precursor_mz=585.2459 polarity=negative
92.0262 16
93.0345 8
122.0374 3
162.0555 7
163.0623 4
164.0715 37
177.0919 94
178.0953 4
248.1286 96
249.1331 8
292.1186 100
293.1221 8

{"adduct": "[2M-H]-", "formula": "C15H19NO5", "smiles": "CC(NC(=O)c1cccc(OCC2CCCO2)c1)C(=O)O", "instrument": "Bruker timsTOF Pro 2", "collision_energy": "60 eV", "ccs": "234.1"}
